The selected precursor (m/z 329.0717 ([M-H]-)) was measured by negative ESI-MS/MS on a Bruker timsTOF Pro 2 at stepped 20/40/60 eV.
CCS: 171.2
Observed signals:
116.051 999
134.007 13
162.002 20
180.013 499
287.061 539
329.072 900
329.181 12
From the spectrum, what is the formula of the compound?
C15H14N4O3S
2D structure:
O=S(=O)(Nc1cccnc1NC(C)=O)c1cc(C#N)ccc1C
What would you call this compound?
N-[3-(5-cyano-2-methylbenzenesulfonamido)pyridin-2-yl]acetamide
